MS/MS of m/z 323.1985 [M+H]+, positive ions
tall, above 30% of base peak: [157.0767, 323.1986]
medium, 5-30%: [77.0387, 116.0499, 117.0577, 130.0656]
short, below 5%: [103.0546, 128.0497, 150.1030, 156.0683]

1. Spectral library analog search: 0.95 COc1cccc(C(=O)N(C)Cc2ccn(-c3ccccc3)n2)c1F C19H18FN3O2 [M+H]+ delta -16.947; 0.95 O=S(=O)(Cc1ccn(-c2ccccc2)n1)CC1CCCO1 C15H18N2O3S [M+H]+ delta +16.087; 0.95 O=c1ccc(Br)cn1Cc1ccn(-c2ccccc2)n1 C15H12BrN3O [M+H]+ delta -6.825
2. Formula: C18H22N6
3. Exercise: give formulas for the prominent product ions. 157.0767 C10H9N2+, 77.0387 C6H5+
4. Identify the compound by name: 2-ethyl-N-[(1-phenyl-1H-pyrazol-3-yl)methyl]-5H,6H,7H,8H-[1,2,4]triazolo[1,5-a]pyridin-6-amine
5. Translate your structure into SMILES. CCc1nc2n(n1)CC(NCc1ccn(-c3ccccc3)n1)CC2
6. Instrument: Bruker timsTOF Pro 2
7. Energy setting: stepped 20/40/60 eV
8. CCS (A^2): 177.8
